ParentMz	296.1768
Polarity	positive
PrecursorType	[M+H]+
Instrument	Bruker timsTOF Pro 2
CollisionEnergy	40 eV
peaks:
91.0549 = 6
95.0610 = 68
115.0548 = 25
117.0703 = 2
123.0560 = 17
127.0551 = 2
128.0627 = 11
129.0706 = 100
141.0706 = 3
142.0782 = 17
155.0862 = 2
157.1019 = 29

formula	C18H21N3O
groups	amide, benzene ring, pyrazole
smiles	Cc1cc(CC(=O)NCC2CC23CCc2ccccc23)n[nH]1
